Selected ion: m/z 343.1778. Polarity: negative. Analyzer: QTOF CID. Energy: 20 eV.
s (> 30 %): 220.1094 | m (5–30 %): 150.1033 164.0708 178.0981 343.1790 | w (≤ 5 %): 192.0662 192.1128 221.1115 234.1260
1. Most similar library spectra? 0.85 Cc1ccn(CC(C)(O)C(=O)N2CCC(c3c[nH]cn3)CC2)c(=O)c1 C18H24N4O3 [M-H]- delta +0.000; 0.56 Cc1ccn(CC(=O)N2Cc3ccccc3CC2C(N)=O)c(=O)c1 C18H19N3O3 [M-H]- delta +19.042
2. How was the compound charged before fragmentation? [M-H]-
3. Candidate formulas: C18H24N4O3 (+0.7 ppm), C11H21FN10O2 (+5.2 ppm), C14H30ClFN2O4 (-8.0 ppm); 44 CHNOPSFCl formulas within 10 ppm
4. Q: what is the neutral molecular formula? C18H24N4O3
5. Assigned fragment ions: 220.1094 C11H14N3O2-, 178.0981 C9H12N3O-, 150.1033 C8H12N3-
6. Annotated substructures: amide, alcohol, pyridine, piperidine, imidazole
7. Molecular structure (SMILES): Cc1ccn(CC(C)(O)C(=O)N2CCC(c3ncc[nH]3)CC2)c(=O)c1
